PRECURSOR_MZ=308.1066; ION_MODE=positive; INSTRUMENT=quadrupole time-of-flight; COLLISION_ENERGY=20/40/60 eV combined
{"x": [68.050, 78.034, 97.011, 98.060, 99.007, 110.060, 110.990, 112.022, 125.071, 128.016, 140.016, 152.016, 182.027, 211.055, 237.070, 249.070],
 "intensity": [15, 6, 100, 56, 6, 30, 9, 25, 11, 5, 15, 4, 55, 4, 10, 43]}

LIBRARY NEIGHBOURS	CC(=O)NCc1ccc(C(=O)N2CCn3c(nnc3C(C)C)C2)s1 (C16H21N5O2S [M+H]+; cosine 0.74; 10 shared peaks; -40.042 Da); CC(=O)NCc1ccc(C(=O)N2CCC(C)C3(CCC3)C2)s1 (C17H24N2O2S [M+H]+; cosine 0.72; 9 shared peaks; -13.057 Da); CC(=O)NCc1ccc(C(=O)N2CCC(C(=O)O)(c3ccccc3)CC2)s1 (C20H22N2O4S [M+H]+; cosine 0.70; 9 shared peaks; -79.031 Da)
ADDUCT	[M+H]+
FORMULA	C14H17N3O3S
PRECURSOR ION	C14H18N3O3S+
GROUPS	amide; thiophene
SMILES	CC(=O)NCc1ccc(C(=O)NCc2c(C)noc2C)s1
